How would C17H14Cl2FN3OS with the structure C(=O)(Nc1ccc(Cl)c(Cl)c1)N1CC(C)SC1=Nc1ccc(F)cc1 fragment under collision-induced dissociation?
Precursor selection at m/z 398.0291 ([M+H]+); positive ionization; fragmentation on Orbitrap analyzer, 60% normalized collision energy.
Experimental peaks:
211.0704 [100] [C10H12FN2S+] 58.0650 [80] [C3H8N+] 154.0121 [64] [C7H5FNS+]
